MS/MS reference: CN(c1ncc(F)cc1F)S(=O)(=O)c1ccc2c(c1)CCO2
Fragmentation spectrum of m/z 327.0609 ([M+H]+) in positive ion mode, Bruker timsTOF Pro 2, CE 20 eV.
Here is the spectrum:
strong (>30%): 183.0116 [C8H7O3S+]
medium (5-30%): 119.0494 [C8H7O+] 135.0444 327.0615 [C14H13F2N2O3S+]
weak (<5%): 143.0420 [C6H5F2N2+] 144.0494
